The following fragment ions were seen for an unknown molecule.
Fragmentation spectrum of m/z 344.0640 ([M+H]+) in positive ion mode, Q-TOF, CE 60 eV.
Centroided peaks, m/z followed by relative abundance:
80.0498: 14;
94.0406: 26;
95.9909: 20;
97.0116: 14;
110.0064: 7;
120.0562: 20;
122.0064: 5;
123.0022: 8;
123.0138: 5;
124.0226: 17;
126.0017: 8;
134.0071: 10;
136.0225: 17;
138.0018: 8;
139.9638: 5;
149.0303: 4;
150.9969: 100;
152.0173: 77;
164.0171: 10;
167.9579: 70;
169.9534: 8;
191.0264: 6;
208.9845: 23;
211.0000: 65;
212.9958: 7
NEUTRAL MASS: 343.0562
PRECURSOR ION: C15H14N5OS2+
FRAGMENTS: 211.0000 C8H7N2OS2+; 208.9845 C8H5N2OS2+; 167.9579 C6H2NOS2+; 150.9969 C6H3N2OS+; 94.0406 C4H4N3+
FORMULA: C15H13N5OS2
RDBE: 12
SMILES: C=CCn1c(SCCn2cc(C#N)cn2)nc2ccsc2c1=O
